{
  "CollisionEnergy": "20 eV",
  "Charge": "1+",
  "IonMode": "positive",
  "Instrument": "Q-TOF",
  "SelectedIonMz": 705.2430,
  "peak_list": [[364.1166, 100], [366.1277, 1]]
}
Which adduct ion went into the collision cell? [2M+Na]+
Identify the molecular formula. C19H19NO5
Key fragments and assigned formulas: 364.1166 C19H19NNaO5+
